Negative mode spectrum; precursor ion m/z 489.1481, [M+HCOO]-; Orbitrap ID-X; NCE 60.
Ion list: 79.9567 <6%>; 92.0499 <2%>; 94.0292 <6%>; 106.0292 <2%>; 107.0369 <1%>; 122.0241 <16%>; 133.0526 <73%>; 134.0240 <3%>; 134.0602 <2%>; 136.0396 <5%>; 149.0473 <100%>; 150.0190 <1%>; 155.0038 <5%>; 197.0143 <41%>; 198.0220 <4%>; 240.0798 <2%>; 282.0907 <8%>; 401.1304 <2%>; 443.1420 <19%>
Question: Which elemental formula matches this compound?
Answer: C18H28N4O5S2
Question: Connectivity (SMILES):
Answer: CC(=O)Nc1ccc(S(=O)(=O)N2CCN(S(=O)(=O)N3CCCCCC3)CC2)cc1
